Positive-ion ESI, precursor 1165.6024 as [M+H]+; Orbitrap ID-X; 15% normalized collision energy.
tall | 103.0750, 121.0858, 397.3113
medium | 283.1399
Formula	C56H92O25
Rdbe	11
Smiles	CC1CCC2(OC1)OC1CC3C4CC=C5CC(OCCC(COC6OC(CO)C(OC7OC(CO)C(O)C(O)C7O)C(O)C6O)COC6OC(CO)C(OC7OC(CO)C(O)C(O)C7O)C(O)C6O)CCC5(C)C4CCC3(C)C1C2C
Name	Glyco-diosgenin
